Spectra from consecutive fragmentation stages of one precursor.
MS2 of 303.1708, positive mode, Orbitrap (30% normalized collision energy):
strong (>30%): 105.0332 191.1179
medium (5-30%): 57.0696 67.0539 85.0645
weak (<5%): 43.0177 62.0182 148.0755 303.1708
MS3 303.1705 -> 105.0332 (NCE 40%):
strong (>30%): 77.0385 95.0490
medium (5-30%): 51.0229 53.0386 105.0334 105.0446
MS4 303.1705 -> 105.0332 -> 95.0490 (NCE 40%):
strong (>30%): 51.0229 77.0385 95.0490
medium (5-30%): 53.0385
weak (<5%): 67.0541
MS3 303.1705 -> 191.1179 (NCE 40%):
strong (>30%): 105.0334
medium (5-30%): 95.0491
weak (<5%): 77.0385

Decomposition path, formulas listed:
C17H23N2O3+ -(C10H18N2O2)-> C7H5O+
C17H23N2O3+ -(C6H8O2)-> C11H15N2O+
Adduct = [M+H]+
Formula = C17H22N2O3
Smiles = C1CN(C(=O)C2CCOCC2)CCN1C(=O)c1ccccc1
